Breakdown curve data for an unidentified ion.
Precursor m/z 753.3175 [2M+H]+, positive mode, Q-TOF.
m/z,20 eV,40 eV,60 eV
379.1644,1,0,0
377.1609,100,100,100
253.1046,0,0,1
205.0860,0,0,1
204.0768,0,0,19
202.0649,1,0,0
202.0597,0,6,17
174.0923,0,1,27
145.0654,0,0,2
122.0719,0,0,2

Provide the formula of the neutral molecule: C21H20N4O3
Structure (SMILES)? Cn1cc(-n2cc(C(=O)N3Cc4ccc(O)cc4C4(CC4)C3)ccc2=O)cn1
